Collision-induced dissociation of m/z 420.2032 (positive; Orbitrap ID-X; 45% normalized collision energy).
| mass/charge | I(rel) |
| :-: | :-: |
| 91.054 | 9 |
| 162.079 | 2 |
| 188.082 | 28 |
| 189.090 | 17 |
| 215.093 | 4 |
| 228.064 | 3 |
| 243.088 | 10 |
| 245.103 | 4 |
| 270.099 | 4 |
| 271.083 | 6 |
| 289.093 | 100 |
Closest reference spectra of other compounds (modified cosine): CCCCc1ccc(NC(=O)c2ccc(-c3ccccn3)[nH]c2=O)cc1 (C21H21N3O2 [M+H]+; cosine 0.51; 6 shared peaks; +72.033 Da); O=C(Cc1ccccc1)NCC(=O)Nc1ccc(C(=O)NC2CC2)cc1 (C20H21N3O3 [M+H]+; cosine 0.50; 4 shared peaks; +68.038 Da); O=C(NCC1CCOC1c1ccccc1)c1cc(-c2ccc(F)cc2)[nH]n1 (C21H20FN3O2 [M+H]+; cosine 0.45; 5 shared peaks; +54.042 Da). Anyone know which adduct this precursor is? [M+H]+. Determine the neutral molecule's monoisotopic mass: 419.1957. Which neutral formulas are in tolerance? C23H25N5O3 (+0.4 ppm), C18H28F3N5OS (-1.8 ppm), C13H34N5O6PS (-2.0 ppm), C20H32ClF2N3S (-3.4 ppm); 53 CHNOPSFCl formulas within 5 ppm. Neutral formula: C23H25N5O3. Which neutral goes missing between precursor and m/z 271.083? C10H15N. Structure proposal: COc1ccc(N2CCn3c2nnc(C(=O)NC(C)CCc2ccccc2)c3=O)cc1.
